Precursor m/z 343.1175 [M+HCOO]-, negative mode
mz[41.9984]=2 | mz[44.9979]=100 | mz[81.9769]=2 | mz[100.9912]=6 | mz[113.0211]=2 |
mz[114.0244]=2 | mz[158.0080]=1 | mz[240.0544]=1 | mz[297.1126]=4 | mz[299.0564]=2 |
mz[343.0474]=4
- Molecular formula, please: C13H19ClN4O2
- Unsaturation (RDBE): 6
- Inferred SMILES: C1(NC(=O)N2CCC2)CC(Cn2cc(Cl)cn2)CC1O
- Instrument: Orbitrap ID-X, MSn scans merged into one pseudo-MS2
- Which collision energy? NCE 15/20/40/60 merged
